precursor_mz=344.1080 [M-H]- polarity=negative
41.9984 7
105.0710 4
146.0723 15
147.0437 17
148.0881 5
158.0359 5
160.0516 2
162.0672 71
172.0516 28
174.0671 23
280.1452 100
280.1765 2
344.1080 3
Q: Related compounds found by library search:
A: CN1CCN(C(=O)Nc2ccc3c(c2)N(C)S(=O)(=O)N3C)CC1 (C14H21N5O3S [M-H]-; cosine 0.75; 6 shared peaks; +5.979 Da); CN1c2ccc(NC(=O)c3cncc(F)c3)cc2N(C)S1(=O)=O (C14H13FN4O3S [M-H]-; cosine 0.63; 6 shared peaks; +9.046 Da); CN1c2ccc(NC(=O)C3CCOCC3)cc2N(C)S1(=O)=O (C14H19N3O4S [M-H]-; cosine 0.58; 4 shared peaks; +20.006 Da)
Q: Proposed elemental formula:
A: C17H19N3O3S
Q: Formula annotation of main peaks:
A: 280.1452 C17H18N3O-, 174.0671 C9H8N3O-, 148.0881 C8H10N3-, 146.0723 C8H8N3-, 105.0710 C8H9-, 41.9984 CNO-
Q: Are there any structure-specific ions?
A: 41.9984 = cyanate
Q: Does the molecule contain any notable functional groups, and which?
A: amide, aniline nitrogen, sulfonamide, benzene ring
Q: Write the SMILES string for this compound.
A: CC(C(=O)Nc1ccc2c(c1)N(C)S(=O)(=O)N2C)c1ccccc1
Q: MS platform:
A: Orbitrap ID-X, MSn scans merged into one pseudo-MS2
Q: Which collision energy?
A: stepped or merged NCE 15/20/40/60
